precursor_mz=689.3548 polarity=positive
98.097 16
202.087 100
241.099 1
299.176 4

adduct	[2M+H]+
neutral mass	344.1736
formula	C19H24N2O4
smiles	O=C(NC1(C(=O)O)CCCCC1)c1ccc(CN2CCCC2=O)cc1
instrument	Bruker timsTOF Pro 2
collision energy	60 eV
ccs	263.5
